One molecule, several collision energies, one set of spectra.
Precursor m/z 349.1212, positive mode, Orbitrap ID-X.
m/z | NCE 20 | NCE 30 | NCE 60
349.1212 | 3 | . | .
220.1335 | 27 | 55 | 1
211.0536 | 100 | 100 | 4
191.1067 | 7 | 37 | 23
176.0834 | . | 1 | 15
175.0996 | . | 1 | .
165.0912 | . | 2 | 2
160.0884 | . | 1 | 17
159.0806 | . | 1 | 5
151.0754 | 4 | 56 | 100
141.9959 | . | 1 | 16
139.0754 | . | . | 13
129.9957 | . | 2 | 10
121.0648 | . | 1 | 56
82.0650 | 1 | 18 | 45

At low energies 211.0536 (C9H11N2O2S+) dominates the spectrum; 151.0754 (C9H11O2+) does so at high energies.
ADDUCT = [M+H]+
FRAGMENTS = 220.1335 C13H18NO2+, 211.0536 C9H11N2O2S+, 191.1067 C12H15O2+, 176.0834 C11H12O2+, 160.0884 C11H12O+, 151.0754 C9H11O2+, 141.9959 C5H4NO2S+, 139.0754 C8H11O2+
FORMULA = C17H20N2O4S
NAME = 2-{[2-(2,4-dimethoxyphenyl)pyrrolidin-1-yl]methyl}-1,3-thiazole-4-carboxylic acid
SMILES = COc1ccc(C2CCCN2Cc2nc(C(=O)O)cs2)c(OC)c1
